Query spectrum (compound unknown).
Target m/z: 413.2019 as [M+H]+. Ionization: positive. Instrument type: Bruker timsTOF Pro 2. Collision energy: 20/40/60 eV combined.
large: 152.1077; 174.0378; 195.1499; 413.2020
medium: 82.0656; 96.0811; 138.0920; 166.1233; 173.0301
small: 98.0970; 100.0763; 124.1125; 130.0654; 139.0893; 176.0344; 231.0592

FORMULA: C22H28N4O2S
RDBE: 11
GROUPS: amide; lactam; tertiary amine; benzene ring; piperidine; thiazole
NAME: 2-{2-oxo-[1,4'-bipiperidin]-1'-yl}-N-[phenyl(1,3-thiazol-2-yl)methyl]acetamide
SMILES: c1ccc(C(NC(=O)CN2CCC(N3CCCCC3=O)CC2)c2nccs2)cc1
